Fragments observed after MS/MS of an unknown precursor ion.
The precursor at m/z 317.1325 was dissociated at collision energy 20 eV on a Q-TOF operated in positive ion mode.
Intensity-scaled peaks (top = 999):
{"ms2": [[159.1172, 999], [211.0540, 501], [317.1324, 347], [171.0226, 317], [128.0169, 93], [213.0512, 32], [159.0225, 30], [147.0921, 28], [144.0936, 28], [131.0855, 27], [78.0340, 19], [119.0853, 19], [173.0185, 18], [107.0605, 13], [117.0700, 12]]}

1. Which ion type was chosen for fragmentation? [M+H]+
2. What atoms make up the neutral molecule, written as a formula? C17H20N2O2S
3. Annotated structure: c1ccc(S(=O)(=O)N2CCC(c3ccc(C)cc3C)C2)nc1
